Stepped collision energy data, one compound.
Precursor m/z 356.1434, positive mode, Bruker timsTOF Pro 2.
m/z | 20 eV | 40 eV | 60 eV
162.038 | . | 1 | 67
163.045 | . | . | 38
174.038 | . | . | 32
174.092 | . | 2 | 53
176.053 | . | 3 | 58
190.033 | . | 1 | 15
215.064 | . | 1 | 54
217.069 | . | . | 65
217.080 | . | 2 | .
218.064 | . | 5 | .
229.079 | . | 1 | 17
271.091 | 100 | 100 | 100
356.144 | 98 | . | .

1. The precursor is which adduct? [M+H]+
2. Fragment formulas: 271.091 C15H15N2OS+, 229.079 C13H13N2S+, 215.064 C12H11N2S+, 174.038 C10H8NS+
3. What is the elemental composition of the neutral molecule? C19H21N3O2S
4. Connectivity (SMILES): CN1C(=O)CCc2cc(-c3csc(CCN4CCCC4=O)n3)ccc21
